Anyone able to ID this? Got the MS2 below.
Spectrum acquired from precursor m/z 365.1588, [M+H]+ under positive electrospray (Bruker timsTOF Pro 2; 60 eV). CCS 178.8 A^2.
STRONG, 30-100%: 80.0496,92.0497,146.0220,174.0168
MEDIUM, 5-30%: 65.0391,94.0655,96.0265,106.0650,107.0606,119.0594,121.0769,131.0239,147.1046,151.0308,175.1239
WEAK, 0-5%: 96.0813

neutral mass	364.1511
precursor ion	C18H20F3N4O+
fragments	174.0168 C7H3F3NO+, 151.0308 C7H4FN2O+, 146.0220 C6H3F3N+, 131.0239 C7H3N2O+, 106.0650 C7H8N+, 92.0497 C6H6N+, 80.0496 C5H6N+, 65.0391 C5H5+
formula	C18H19F3N4O
rdbe	10
groups	amide, tertiary amine, pyridine, piperidine, trifluoromethyl
smiles	O=C(NC1CCN(Cc2ccncc2)CC1)c1cccnc1C(F)(F)F
name	N-{1-[(pyridin-4-yl)methyl]piperidin-4-yl}-2-(trifluoromethyl)pyridine-3-carboxamide
